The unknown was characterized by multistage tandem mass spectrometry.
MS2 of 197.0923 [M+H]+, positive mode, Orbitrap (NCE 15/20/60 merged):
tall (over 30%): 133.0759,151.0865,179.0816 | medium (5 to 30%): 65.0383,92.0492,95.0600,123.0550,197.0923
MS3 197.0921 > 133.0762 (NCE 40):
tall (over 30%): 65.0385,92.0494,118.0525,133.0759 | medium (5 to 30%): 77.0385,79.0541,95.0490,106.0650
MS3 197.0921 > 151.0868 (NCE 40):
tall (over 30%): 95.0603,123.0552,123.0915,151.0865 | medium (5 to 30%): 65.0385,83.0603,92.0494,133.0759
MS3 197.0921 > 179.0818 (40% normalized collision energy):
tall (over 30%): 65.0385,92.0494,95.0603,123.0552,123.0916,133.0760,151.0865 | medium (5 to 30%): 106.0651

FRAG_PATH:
C9H13N2O3+ -(CH4O3)-> C8H9N2+
C9H13N2O3+ -(CH2O2)-> C8H11N2O+
C9H13N2O3+ -(H2O)-> C9H11N2O2+
- Top-ranked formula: C9H12N2O3
- Structure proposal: OC(=O)c1cn(C)nc1C1CCOC1
